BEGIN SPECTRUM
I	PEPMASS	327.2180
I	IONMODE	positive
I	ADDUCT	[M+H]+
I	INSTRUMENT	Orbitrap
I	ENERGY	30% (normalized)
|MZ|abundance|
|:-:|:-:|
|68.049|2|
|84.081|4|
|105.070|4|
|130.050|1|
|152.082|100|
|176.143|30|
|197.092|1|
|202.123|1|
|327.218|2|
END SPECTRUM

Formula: C19H26N4O
Smiles: n1c(CC)c(NC(=O)N2CCC(c3ccccc3C)CC2)cn1C
